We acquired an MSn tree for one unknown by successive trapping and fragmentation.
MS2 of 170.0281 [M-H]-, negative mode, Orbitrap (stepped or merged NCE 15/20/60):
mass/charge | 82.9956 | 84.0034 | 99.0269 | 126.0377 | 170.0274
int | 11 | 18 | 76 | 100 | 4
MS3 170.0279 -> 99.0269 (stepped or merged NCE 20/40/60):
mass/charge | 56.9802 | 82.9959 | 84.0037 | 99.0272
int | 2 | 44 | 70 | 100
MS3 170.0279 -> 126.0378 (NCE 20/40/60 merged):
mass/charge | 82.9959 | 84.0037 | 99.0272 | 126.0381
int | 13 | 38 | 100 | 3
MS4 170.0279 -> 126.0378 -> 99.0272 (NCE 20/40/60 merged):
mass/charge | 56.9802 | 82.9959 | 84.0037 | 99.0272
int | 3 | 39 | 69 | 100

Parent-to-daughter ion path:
C7H8NO2S- -(CO2)-> C6H8NS- -(CHN)-> C5H7S-
Question: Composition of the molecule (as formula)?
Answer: C7H9NO2S
Question: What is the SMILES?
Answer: CC(C)c1ncsc1C(=O)O
Question: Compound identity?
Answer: 4-Isopropylthiazole-5-carboxylic acid
